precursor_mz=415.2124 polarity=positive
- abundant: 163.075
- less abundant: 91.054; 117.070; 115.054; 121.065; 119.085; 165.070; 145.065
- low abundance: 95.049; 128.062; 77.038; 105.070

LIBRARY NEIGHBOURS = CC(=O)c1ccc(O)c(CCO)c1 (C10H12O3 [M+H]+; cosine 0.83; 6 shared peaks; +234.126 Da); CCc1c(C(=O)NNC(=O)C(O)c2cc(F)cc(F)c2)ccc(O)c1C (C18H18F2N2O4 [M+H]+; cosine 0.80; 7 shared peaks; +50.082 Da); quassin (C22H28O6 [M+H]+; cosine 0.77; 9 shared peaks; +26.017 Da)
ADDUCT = [M+H]+
FORMULA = C24H30O6
PRECURSOR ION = C24H31O6+
FRAGMENTS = 163.075 C10H11O2+; 117.070 C9H9+; 91.054 C7H7+
CLASS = Steroid lactones
GROUPS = ester; lactone; ketone; methoxy; epoxide; steroid-type tetracycle
SMILES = COC(=O)C1CC2=CC(=O)CCC2(C)C23OC2CC2(C)C(CCC24CCC(=O)O4)C13
NAME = Eplerenone
INSTRUMENT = Orbitrap ID-X, MSn scans merged into one pseudo-MS2
COLLISION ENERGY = merged NCE 20/30/40/60
